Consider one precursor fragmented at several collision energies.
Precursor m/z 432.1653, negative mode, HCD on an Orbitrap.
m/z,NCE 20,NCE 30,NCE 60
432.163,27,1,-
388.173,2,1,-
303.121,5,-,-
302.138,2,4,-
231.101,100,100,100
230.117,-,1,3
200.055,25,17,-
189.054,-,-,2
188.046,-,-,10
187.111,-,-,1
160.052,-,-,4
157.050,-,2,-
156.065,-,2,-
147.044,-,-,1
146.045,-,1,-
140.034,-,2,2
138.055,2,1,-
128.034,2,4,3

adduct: [M-H]-
fragments: 231.101 C14H15O3-; 200.055 C8H10NO5-; 188.046 C11H8O3-
formula: C22H27NO8
smiles: O=C(O)C(CCC(=O)O)NC(=O)C(C)Oc1ccc2c(CCCC)cc(=O)oc2c1C
name: EiM07-16994
